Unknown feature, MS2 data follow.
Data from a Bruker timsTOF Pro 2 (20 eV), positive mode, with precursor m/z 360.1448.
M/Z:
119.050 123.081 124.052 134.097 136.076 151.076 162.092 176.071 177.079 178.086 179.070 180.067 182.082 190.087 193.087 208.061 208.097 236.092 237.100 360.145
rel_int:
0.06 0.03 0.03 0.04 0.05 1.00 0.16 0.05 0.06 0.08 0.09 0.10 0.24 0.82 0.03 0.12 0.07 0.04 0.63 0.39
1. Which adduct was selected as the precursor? [M+H]+
2. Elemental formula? C19H21NO6
3. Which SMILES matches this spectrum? COc1ccc(OC(C)C(=O)Nc2ccc(OCC(=O)O)cc2C)cc1
